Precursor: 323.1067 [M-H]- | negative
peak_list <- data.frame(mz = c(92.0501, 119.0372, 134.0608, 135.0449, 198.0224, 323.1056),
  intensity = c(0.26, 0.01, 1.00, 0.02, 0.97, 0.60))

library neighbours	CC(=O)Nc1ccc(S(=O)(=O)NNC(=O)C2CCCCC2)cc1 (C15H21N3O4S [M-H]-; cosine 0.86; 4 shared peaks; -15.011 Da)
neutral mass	324.1144
candidate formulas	C13H22FO6P (+0.5 ppm), C15H20N2O4S (-1.2 ppm), C13H14F2N6O2 (-2.0 ppm), C15H17F5O2 (-2.8 ppm); 29 CHNOPSFCl formulas within 5 ppm
formula	C15H20N2O4S
smiles	CC(=O)c1ccc(S(=O)(=O)NC(=O)NC2CCCCC2)cc1
name	acetohexamide
instrument	Orbitrap ID-X
collision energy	NCE 20/30/60 merged
